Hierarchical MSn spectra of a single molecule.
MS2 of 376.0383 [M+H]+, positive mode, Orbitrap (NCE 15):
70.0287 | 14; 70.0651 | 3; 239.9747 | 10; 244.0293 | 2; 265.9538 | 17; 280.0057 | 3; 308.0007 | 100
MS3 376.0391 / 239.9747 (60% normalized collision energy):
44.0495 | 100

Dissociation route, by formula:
C15H17Cl3N3O2+, minus C7H8N2O gives C8H9Cl3NO+
formula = C15H16Cl3N3O2
smiles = CCCN(CCOc1c(Cl)cc(Cl)cc1Cl)C(=O)n1ccnc1
name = Prochloraz
